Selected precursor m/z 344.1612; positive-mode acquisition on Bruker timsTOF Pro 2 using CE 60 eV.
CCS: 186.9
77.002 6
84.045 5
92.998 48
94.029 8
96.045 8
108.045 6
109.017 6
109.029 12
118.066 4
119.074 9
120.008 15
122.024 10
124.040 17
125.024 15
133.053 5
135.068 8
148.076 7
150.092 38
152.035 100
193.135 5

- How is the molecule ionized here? [M+H]+
- What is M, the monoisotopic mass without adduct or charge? 343.1532
- Candidate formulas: C18H21N3O4 (+2.1 ppm), C10H25N5O6S (+4.0 ppm), C19H22FN3S (+6.1 ppm); 51 CHNOPSFCl formulas within 10 ppm
- Based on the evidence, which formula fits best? C18H21N3O4
- Annotate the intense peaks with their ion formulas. 152.035 C7H6NO3+; 150.092 C9H12NO+; 124.040 C6H6NO2+; 122.024 C6H4NO2+; 120.008 C6H2NO2+; 119.074 C8H9N+; 109.029 C6H5O2+; 92.998 C5HO2+
- What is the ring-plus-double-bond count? 10
- Please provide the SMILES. COc1cccc(N2CCN(C(=O)c3c[nH]c(=O)cc3OC)CC2)c1
